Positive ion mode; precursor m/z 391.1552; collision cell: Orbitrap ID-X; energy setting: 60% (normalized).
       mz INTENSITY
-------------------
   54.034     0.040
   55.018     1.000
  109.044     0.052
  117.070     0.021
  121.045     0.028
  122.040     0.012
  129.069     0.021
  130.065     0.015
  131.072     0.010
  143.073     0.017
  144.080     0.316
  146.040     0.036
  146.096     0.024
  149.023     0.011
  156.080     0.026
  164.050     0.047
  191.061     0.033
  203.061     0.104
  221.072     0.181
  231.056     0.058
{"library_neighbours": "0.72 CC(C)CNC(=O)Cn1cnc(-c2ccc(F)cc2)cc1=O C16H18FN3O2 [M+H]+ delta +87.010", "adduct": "[M+H]+", "formula": "C22H19FN4O2", "diagnostic_ions": "109.044 = fluorobenzyl", "smiles": "O=C(Cn1cnc(-c2ccc(F)cc2)cc1=O)NCCc1c[nH]c2ccccc12"}
